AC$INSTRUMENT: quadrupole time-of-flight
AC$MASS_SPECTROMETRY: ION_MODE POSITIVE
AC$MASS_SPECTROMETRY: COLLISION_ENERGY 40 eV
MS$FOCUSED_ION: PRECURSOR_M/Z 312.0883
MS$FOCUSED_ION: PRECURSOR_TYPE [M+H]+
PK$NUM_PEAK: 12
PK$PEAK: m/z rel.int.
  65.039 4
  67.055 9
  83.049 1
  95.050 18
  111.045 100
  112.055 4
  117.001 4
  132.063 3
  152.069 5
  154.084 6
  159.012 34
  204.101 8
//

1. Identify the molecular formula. C12H16F3NO3S
2. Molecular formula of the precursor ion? C12H17F3NO3S+
3. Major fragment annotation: 159.012 C6H7O3S+; 154.084 C6H11F3N+; 152.069 C6H9F3N+; 112.055 C6H7FN+; 95.050 C6H7O+; 67.055 C5H7+; 65.039 C5H5+
4. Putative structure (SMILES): Cc1cc(S(=O)(=O)N2CC(C)(CC(F)(F)F)C2)c(C)o1
5. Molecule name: 1-[(2,5-dimethylfuran-3-yl)sulfonyl]-3-methyl-3-(2,2,2-trifluoroethyl)azetidine
